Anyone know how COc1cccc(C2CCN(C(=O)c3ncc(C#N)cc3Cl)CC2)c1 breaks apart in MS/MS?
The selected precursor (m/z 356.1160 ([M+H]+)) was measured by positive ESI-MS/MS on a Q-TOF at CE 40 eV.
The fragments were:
- +++ (>30%): 136.991,164.986
- ++ (5-30%): 147.081,155.001,160.089,175.113,194.012
- + (<5%): 91.055,109.980,110.061,121.065,146.073,182.996
